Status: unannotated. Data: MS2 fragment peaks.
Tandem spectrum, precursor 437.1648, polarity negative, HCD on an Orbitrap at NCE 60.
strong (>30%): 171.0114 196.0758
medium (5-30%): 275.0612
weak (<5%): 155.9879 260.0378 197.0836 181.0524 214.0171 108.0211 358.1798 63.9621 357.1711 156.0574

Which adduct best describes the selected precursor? [M-H]-. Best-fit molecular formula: C23H26N4O3S. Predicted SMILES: COc1ccc(S(=O)(=O)Nc2ccc(CN3CCN(c4ccccn4)CC3)cc2)cc1.
